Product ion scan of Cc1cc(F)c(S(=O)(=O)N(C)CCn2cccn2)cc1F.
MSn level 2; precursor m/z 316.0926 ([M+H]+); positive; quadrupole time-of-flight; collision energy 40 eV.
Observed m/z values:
    101.0207(4)
    107.0301(3)
    115.0361(11)
    127.0361(100)
    143.0309(63)
    155.0424(27)
    190.9979(94)
    248.0560(7)
